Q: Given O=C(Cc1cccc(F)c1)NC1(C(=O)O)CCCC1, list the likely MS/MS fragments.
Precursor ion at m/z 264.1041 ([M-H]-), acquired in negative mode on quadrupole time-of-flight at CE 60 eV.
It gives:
strong (>30%): 128.0719
medium (5-30%): 109.0474
weak (<5%): 135.0225
